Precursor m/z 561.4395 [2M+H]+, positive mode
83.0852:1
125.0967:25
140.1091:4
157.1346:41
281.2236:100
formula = C16H28N2O2
smiles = C(N)(=O)CC1CCCN(C(=O)C2C(C)(C)C2(C)C)CC1
name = 2-[1-(2,2,3,3-tetramethylcyclopropanecarbonyl)azepan-4-yl]acetamide
instrument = Bruker timsTOF Pro 2
collision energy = 20/40/60 eV combined
ccs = 229.4
